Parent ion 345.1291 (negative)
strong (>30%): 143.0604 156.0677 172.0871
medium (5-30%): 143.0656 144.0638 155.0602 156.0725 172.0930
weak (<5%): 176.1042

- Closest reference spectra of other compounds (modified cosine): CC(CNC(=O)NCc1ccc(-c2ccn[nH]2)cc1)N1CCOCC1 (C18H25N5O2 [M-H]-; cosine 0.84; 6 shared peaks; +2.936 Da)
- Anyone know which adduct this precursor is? [M-H]-
- Computed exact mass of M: 346.1354
- Candidate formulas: C18H20ClFN4 (+0.9 ppm), C16H16F2N6O (+2.9 ppm), C10H27ClN6OS2 (-3.6 ppm), C13H29Cl2N2O2P (+5.8 ppm); 76 CHNOPSFCl formulas within 10 ppm
- What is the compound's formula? C16H16F2N6O
- Elemental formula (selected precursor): C16H15F2N6O-
- What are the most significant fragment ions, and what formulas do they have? 172.0871 C10H10N3-, 155.0602 C10H7N2-, 143.0604 C9H7N2-
- For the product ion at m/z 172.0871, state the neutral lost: C6H5F2N3O
- List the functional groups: urea; benzene ring; imidazole; pyrazole
- What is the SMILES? O=C(NCc1ncc(-c2ccccc2)[nH]1)Nc1ccn(CC(F)F)n1
- Instrument: Bruker timsTOF Pro 2
- CE: 60 eV
- CCS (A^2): 199.6
